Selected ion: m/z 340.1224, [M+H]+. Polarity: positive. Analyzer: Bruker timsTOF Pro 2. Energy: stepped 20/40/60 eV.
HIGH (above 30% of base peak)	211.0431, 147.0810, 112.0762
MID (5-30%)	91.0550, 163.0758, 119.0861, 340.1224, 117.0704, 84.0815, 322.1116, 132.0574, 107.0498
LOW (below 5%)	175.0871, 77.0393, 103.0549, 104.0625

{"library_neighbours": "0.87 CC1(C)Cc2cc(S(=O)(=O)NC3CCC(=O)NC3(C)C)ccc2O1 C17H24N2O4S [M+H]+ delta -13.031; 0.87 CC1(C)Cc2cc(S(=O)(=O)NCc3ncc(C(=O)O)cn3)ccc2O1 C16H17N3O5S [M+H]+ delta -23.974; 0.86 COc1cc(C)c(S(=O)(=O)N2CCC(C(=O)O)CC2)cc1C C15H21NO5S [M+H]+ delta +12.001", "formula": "C16H21NO5S", "precursor_ion": "C16H22NO5S+", "fragments": "211.0431 C10H11O3S+, 147.0810 C10H11O+, 119.0861 C9H11+, 112.0762 C6H10NO+, 91.0550 C7H7+", "groups": "carboxylic acid, sulfonamide, benzene ring", "smiles": "CN(C1CC(C(=O)O)C1)S(=O)(=O)c1ccc2c(c1)CC(C)(C)O2", "name": "(1s,3s)-3-(N-methyl-2,2-dimethyl-2,3-dihydro-1-benzofuran-5-sulfonamido)cyclobutane-1-carboxylic acid"}
